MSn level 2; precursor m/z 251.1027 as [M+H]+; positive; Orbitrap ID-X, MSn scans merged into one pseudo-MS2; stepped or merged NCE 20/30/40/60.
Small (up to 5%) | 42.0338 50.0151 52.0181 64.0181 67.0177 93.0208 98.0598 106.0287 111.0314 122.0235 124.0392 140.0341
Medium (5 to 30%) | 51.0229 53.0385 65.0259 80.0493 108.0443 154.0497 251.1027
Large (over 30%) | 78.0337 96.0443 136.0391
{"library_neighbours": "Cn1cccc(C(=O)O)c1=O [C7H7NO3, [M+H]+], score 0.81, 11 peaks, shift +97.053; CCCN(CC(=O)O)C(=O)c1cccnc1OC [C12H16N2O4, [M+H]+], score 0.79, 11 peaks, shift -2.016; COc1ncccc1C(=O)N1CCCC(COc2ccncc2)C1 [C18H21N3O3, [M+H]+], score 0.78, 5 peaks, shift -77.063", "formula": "C12H14N2O4", "groups": "carboxylic acid, amide, methoxy, pyridine, pyrrolidine", "smiles": "COc1ncccc1C(=O)N1CCC(C(=O)O)C1"}
